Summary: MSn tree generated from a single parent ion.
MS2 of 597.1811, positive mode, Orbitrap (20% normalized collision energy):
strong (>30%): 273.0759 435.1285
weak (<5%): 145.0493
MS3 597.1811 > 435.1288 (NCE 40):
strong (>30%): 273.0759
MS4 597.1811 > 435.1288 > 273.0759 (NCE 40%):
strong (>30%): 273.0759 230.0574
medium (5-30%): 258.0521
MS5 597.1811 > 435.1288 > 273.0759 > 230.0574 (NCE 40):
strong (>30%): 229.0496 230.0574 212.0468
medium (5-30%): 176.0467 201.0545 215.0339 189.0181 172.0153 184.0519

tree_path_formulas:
C27H33O15+ -(C6H10O5)-> C21H23O10+ -(C6H10O5)-> C15H13O5+ -(C2H3O)-> C13H10O4+
Adduct: [M+H]+
Formula: C27H32O15
Class: Naphthopyrans
Smiles: COc1cc(OC2OC(COC3OC(CO)C(O)C(O)C3O)C(O)C(O)C2O)c2c(c1)cc(O)c1c(=O)cc(C)oc12
Name: Isorubrofusarin-6-O-|A-gentiobioside
